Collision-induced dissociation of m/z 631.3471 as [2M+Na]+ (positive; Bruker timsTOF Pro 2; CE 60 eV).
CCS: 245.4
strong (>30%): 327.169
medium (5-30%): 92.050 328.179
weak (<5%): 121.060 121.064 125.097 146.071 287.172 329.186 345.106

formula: C17H24N2O3
precursor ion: C34H48N4NaO6+
smiles: COc1ccc(CC(=O)N2CC3CCCN3CC2CO)cc1
name: 1-[(3R,8aS)-3-(hydroxymethyl)-octahydropyrrolo[1,2-a]pyrazin-2-yl]-2-(4-methoxyphenyl)ethan-1-one
